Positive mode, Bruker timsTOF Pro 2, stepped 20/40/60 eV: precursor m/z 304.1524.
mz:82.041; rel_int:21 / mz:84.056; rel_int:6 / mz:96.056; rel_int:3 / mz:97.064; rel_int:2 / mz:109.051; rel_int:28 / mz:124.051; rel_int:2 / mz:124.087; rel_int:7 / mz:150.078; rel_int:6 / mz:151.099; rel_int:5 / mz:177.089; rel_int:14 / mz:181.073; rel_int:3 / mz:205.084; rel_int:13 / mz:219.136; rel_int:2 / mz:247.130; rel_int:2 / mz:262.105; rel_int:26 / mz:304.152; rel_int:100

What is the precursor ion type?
[M+H]+
Which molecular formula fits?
C13H17N7O2
List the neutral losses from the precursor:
C3H6 (propene) to 262.105
Candidate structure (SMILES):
n1cnc(Cn2cnc3c2c(=O)n(C)c(=O)n3C)n1CCC
